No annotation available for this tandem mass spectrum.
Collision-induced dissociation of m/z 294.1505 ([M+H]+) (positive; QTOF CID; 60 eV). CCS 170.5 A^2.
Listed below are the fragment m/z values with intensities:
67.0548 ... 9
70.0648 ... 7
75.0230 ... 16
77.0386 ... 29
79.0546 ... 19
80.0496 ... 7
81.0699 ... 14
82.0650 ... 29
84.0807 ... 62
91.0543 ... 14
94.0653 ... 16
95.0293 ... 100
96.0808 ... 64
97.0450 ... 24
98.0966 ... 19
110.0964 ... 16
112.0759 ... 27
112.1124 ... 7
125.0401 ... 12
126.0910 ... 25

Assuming [M+H]+, subtracting the adduct gives 294.1505 - 1.0073 = 293.1432 Da for the neutral.
How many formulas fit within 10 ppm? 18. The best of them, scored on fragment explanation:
C16H20FNO3 +1.7 ppm, 100%
C14H17F2N5 -6.7 ppm, 100%
C9H17F2N7O2 +7.0 ppm, 97%
C16H20FNO3 and C14H17F2N5 explain the fragments about equally well. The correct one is C16H20FNO3 (+1.7 ppm, RDBE 7).
The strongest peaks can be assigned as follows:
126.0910 C7H12NO+, loss of C9H9FO2
112.0759 C6H10NO+, loss of C10H11FO2
98.0966 C6H12N+, loss of C10H9FO3
97.0450 C6H6F+, loss of C10H15NO3
96.0808 C6H10N+, loss of C10H11FO3
95.0293 C6H4F+, loss of C10H17NO3
84.0807 C5H10N+, loss of C11H11FO3; tetrahydropyridinium (piperidine type)
82.0650 C5H8N+, loss of C11H13FO3
77.0386 C6H5+, loss of C10H16FNO3; phenyl
Spectrum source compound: O=C(COc1ccc(F)cc1)N1CCCC2(CCOC2)C1, C16H20FNO3.
